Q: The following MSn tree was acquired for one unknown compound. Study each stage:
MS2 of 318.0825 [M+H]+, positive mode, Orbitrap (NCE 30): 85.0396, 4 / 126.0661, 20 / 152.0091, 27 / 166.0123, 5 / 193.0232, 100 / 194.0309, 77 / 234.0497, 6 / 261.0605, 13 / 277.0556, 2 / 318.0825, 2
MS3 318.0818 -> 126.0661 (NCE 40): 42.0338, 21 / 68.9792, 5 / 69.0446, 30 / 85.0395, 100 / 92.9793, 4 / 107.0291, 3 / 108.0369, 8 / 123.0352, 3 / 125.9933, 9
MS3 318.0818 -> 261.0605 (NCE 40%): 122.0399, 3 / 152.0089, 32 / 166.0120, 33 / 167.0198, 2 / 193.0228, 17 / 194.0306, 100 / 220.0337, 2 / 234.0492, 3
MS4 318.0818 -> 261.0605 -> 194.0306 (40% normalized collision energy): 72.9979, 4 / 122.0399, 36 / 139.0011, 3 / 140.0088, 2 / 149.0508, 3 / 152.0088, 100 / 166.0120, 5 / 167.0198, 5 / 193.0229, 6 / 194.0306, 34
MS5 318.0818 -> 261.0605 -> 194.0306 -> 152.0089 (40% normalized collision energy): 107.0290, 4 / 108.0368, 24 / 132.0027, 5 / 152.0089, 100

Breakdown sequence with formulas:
C14H13FN5OS+ -(C9H5FN2S)-> C5H8N3O+
FORMULA	C14H12FN5OS
SMILES	CC(=NNc1nc(-c2ccc(F)cc2)cs1)c1nonc1C
